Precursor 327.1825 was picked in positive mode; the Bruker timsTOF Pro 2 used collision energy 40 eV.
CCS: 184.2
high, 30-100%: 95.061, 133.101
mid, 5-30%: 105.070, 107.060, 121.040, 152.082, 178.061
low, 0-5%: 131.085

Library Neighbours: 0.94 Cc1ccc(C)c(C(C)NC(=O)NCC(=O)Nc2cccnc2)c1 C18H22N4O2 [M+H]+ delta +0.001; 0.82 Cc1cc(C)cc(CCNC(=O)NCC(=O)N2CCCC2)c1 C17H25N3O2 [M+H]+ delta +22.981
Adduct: [M+H]+
Neutral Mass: 326.1743
Candidate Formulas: C18H22N4O2 (+2.9 ppm), C14H30O6S (-3.3 ppm), C13H22F4N4O (+6.9 ppm); 32 CHNOPSFCl formulas within 10 ppm
Formula: C18H22N4O2
Fragments: 152.082 C7H10N3O+; 133.101 C10H13+; 121.040 C6H5N2O+; 107.060 C6H7N2+; 95.061 C5H7N2+
Rdbe: 10
Groups: amide; urea; benzene ring; pyridine
Smiles: Cc1cc(C)cc(C(C)NC(=O)NCC(=O)Nc2cccnc2)c1
